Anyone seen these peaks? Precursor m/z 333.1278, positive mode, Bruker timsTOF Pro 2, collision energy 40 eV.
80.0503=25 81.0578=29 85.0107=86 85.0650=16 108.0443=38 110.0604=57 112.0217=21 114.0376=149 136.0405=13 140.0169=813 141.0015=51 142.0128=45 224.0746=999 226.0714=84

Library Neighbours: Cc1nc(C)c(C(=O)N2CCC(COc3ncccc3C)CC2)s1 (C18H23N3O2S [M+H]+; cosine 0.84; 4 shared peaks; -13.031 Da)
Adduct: [M+H]+
Candidate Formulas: C12H23F2O6P (+1.5 ppm), C17H20N2O3S (+3.2 ppm), C11H21N6O2PS (+6.3 ppm), C12H20F4N2O2S (+7.1 ppm), C19H21ClO3 (+7.8 ppm); 74 CHNOPSFCl formulas within 10 ppm
Formula: C17H20N2O3S
Fragments: 224.0746 C11H14NO2S+, 140.0169 C6H6NOS+, 114.0376 C5H8NS+, 110.0604 C6H8NO+, 108.0443 C6H6NO+
Smiles: Oc1ccccc1NC(=O)c1sc(NC(=O)C(C)(C)C)cc1C
